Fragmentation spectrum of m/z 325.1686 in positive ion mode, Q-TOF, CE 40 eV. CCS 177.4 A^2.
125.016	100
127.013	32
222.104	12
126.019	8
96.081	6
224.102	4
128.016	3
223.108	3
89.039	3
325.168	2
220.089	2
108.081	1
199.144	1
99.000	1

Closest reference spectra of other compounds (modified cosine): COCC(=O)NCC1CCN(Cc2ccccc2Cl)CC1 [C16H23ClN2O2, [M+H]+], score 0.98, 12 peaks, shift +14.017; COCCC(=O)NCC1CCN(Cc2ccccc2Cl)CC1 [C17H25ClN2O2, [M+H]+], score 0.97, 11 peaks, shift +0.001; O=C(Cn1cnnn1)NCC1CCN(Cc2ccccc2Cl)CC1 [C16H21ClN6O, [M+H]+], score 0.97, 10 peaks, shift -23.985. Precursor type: [M+H]+. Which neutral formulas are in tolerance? C17H25ClN2O2 (+2.7 ppm), C15H21F5N2 (-3.6 ppm), C23H20N2 (-4.1 ppm), C15H21FN4O3 (+4.8 ppm), C20H21FN2O (-7.6 ppm); 34 CHNOPSFCl formulas within 10 ppm. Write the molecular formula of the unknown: C17H25ClN2O2. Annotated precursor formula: C17H26ClN2O2+. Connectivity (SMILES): CCOCC(=O)NCC1CCN(Cc2ccccc2Cl)CC1. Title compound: N-({1-[(2-chlorophenyl)methyl]piperidin-4-yl}methyl)-2-ethoxyacetamide.
